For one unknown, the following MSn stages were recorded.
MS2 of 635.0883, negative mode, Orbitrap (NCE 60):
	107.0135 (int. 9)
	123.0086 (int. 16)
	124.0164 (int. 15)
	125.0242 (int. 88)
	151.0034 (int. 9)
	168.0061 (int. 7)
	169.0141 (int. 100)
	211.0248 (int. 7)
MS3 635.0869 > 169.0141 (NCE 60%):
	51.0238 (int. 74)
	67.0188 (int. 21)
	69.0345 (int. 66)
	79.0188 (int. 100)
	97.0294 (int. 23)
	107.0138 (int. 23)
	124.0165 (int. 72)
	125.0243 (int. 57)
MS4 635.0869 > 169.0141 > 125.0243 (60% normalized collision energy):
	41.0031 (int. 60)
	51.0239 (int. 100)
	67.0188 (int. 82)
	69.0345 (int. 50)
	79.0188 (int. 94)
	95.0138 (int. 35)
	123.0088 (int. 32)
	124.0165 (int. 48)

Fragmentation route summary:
C27H23O18- -(C20H18O13)-> C7H5O5- -(CO2)-> C6H5O3-
Question: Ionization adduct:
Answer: [M-H]-
Question: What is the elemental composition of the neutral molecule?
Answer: C27H24O18
Question: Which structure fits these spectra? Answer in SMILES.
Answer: O=C(OCC1OC(OC(=O)c2cc(O)c(O)c(O)c2)C(OC(=O)c2cc(O)c(O)c(O)c2)C(O)C1O)c1cc(O)c(O)c(O)c1
Question: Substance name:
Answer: 1,2,6-Trigalloylglucose
